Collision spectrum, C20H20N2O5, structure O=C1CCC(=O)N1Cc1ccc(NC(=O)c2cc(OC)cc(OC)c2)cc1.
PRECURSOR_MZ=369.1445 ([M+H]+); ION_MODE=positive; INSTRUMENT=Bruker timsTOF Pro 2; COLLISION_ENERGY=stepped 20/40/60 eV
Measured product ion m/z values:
```text
165.055=1.00
270.113=0.65
137.061=0.33
122.037=0.27
369.146=0.13
107.050=0.10
77.039=0.08
107.014=0.04
109.065=0.03
94.042=0.02
```
Collision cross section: 199.5
